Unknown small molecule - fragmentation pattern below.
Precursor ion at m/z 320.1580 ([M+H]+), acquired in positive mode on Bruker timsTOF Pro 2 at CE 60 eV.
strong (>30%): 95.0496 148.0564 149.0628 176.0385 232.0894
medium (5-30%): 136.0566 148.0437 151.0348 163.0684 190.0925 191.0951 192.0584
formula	C17H19F2N3O
smiles	Cc1cc(C)n(-c2ccc(NC(=O)C3(F)CCCC3)cc2F)n1
name	N-[4-(3,5-dimethyl-1H-pyrazol-1-yl)-3-fluorophenyl]-1-fluorocyclopentane-1-carboxamide
